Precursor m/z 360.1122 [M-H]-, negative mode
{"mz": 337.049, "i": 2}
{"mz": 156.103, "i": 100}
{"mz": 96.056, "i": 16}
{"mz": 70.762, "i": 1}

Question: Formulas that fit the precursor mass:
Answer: C18H20ClN3O3 (+0.4 ppm), C13H21Cl2N7O (+2.8 ppm), C16H25ClNO4P (-4.1 ppm), C13H20FN5O4S (-7.0 ppm), C12H18F2N7O2P (-9.1 ppm); 86 CHNOPSFCl formulas within 10 ppm
Question: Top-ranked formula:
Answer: C18H20ClN3O3
Question: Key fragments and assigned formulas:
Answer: 156.103 C8H14NO2-, 96.056 C4H6N3-
Question: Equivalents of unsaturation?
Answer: 10
Question: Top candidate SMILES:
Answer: O=C(O)CCC1CCCN(C(=O)c2c[nH]nc2-c2cccc(Cl)c2)C1
Question: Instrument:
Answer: Bruker timsTOF Pro 2
Question: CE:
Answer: 40 eV
Question: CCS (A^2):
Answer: 194.2
